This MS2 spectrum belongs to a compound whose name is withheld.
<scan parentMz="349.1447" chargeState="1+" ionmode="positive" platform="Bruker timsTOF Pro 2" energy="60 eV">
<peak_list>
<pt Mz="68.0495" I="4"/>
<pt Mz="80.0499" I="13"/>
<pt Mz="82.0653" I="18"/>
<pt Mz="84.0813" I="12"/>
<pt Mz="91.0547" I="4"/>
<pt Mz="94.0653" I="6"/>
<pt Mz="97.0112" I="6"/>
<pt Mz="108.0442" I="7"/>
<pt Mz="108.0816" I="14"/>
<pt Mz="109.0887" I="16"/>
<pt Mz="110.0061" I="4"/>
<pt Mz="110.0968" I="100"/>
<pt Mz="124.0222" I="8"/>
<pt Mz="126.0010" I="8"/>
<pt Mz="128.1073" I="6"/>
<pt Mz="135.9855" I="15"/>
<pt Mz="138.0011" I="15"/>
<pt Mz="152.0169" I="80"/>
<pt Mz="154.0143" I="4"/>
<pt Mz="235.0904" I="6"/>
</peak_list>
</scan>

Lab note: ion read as [M+H]+, so M = 349.1447 - 1.0073 = 348.1374 Da.
10 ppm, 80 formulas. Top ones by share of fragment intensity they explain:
C12H21FN6O3S -1.6 ppm, 99%
C15H20N6O2S +1.7 ppm, 99%
C13H25N4O3PS -3.1 ppm, 99%
Parsimony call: C15H20N6O2S (+1.7 ppm, RDBE 9) beats C12H21FN6O3S, which covers the fragments equally but needs more heteroatom kinds.
Fragment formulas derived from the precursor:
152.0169 C7H6NOS+, loss of C8H15N5O
138.0011 C6H4NOS+, loss of C9H17N5O
135.9855 C6H2NOS+, loss of C9H19N5O
110.0968 C7H12N+, loss of C8H9N5O2S
109.0887 C7H11N+, loss of C8H10N5O2S
108.0816 C7H10N+, loss of C8H11N5O2S
84.0813 C5H10N+, loss of C10H11N5O2S
82.0653 C5H8N+, loss of C10H13N5O2S
80.0499 C5H6N+, loss of C10H15N5O2S
Fragments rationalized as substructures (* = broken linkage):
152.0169 *c1ccsc1NC(=O)C(*)C
110.0968 *CC1CCCN1C(*)C
109.0887 *CC1CCCN1C(*)C
108.0816 *CC1CCCN1C(*)C
Result: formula C15H20N6O2S, SMILES CC(C(=O)Nc1sccc1C(N)=O)N1CCCC1Cn1cncn1
